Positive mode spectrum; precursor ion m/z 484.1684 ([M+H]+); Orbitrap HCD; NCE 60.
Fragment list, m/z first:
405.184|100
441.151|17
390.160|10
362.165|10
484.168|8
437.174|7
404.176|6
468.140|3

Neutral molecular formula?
C28H25N3O3S
What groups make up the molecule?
methoxy, benzene ring, pyridine, imidazole
Structure, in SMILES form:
COc1ccc2cc(-c3c(-c4ccncc4)nc(-c4ccc(S(C)(=O)=O)cc4C)n3C)ccc2c1
